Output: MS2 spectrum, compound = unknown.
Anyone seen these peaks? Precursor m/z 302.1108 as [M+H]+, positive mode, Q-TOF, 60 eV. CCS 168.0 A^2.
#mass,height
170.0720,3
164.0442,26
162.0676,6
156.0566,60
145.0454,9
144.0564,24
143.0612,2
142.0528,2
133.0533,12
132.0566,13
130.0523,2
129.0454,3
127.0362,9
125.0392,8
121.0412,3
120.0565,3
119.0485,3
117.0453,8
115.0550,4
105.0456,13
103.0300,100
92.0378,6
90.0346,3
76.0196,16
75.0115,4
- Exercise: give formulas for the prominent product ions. 164.0442 C10H6F2+, 133.0533 C8H7NO+, 127.0362 C7H5F2+
- Calculated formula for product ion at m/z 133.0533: C8H7NO+
- Identify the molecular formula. C16H13F2N3O
- What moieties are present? alcohol, aniline nitrogen, nitrile, benzene ring, pyridine, pyrrolidine, aryl fluoride
- Deduced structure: N#Cc1ccnc(N2CC(O)CC2c2cc(F)ccc2F)c1
- Name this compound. 2-[2-(2,5-difluorophenyl)-4-hydroxypyrrolidin-1-yl]pyridine-4-carbonitrile
